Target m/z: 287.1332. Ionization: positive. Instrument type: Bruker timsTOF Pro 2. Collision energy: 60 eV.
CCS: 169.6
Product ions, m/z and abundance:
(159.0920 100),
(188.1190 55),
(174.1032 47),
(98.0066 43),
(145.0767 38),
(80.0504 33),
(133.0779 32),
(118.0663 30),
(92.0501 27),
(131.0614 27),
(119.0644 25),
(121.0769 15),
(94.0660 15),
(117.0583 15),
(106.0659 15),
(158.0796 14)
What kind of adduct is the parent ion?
[M+H]+
Which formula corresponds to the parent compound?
C15H18N4S
Elucidated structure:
CN(Cc1ccns1)c1cc(C2CC2)nc(C2CC2)n1
